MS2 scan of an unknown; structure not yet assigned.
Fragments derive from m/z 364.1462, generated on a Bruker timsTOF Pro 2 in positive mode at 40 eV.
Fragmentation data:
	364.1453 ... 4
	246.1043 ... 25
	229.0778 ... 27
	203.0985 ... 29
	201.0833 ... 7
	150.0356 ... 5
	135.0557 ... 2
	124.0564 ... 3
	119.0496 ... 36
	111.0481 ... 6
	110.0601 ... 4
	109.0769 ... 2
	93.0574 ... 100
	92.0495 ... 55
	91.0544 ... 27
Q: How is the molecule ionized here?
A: [M+H]+
Q: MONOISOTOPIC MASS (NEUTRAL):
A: 363.1383
Q: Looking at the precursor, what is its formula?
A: C21H19FN3O2+
Q: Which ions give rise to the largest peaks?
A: 203.0985 C12H12FN2+; 119.0496 C8H7O+; 93.0574 C6H7N+; 92.0495 C6H6N+; 91.0544 C7H7+
Q: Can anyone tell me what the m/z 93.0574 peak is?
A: C6H7N+
Q: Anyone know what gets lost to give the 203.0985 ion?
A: C9H7NO2
Q: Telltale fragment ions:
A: 91.0544 = benzyl/tropylium
Q: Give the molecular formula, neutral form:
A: C21H18FN3O2
Q: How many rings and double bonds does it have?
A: 14
Q: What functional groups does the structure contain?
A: urea, benzene ring, pyridine, aryl fluoride
Q: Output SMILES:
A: O=C(NC1COc2ccccc21)N(Cc1cccnc1)c1ccc(F)cc1
